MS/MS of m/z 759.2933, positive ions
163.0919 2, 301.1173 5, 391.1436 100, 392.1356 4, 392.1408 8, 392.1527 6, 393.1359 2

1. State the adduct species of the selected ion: [2M+Na]+
2. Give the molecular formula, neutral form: C16H24N4O4S
3. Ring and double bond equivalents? 7
4. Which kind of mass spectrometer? Bruker timsTOF Pro 2
5. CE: 60 eV
6. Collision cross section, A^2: 273.1
